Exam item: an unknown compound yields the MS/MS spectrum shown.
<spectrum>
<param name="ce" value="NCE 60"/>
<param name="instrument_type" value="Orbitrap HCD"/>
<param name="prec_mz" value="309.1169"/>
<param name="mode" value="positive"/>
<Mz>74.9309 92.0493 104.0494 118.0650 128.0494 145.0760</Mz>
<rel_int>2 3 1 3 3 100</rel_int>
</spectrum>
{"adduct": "[M+H]+", "precursor_ion": "C17H17N4S+", "formula": "C17H16N4S", "smiles": "c12ccccc1n(C)c(CSc1nc3ccccc3n1C)n2"}
